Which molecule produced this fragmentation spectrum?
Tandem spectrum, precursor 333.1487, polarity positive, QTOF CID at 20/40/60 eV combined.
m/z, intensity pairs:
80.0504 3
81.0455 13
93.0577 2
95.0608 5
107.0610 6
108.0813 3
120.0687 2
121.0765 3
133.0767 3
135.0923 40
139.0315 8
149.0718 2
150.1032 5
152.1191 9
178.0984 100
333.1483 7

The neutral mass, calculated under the [M+H]+ assumption, is 333.1487 - 1.0073 = 332.1414 Da.
Mass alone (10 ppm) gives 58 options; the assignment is C17H21ClN4O, error +3.1 ppm, RDBE 9.
Assign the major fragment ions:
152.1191 C8H14N3+, loss of C9H8ClNO
139.0315 C8H8Cl+, loss of C9H14N4O
135.0923 C8H11N2+, loss of C9H11ClN2O
107.0610 C6H7N2+, loss of C11H15ClN2O
81.0455 C4H5N2+, loss of C13H17ClN2O
Parts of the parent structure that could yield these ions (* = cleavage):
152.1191 *N1CCC(c2ccn[nH]2)CC1
139.0315 *Cc1cc(Cl)ccc1C
135.0923 *CCC(CC*)c1ccn[nH]1
81.0455 *C(*)c1ccn[nH]1
Compound: Cc1ccc(Cl)cc1CNC(=O)N1CCC(c2ccn[nH]2)CC1; Formula: C17H21ClN4O
